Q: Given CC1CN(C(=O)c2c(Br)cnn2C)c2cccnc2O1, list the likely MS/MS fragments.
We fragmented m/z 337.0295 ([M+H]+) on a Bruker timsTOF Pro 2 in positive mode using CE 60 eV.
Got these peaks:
Small peaks at m/z 215.056 [C10H7N4O2+] / 121.040 [C6H5N2O+] / 94.029 [C5H4NO+].
Mid-size peaks at m/z 131.945 / 117.930 / 104.934 / 95.038 / 79.029 [C4H3N2+].
Big peaks at m/z 186.951 [C5H4BrN2O+] / 80.037 [C4H4N2+].
Ion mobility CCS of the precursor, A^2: 162.7
